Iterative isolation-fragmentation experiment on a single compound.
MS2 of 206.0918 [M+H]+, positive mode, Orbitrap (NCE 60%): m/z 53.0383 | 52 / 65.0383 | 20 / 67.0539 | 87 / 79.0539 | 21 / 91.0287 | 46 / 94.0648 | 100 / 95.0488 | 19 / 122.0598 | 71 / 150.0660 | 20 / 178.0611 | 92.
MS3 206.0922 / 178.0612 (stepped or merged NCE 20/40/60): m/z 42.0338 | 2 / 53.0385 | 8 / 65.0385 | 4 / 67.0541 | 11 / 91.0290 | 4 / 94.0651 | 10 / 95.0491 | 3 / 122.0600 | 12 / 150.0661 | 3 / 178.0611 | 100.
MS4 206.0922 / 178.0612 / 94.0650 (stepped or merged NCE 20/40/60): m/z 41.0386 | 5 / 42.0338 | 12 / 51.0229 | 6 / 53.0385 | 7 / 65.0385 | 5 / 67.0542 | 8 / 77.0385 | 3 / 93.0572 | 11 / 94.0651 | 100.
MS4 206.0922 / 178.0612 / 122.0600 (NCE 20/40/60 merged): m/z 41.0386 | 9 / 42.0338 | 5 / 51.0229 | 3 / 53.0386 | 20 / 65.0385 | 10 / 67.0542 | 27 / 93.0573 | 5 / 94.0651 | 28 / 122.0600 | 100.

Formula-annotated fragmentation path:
C10H12N3O2+, minus C2H4 gives C8H8N3O2+, minus CN2O gives C7H8NO+
1. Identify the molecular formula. C10H11N3O2
2. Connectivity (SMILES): CCn1ncc2c(C(=O)O)cc(C)nc21
